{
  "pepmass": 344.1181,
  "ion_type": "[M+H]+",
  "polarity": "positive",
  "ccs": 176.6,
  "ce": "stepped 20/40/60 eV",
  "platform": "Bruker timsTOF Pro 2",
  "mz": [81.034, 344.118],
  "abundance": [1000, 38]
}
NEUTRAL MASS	343.1103
CANDIDATE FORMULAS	C12H20ClF2N3O4 (-0.6 ppm), C16H17N5O2S (+1.5 ppm), C14H24Cl2FNO3 (-2.6 ppm), C15H21NO6S (+5.4 ppm), C9H20ClFN7O2P (+5.7 ppm); 71 CHNOPSFCl formulas within 10 ppm
FORMULA	C16H17N5O2S
PRECURSOR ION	C16H18N5O2S+
FRAGMENTS	81.034 C5H5O+
SMILES	c1coc(Cn2c(SC3CCOCC3)nnc2-c2cnccn2)c1
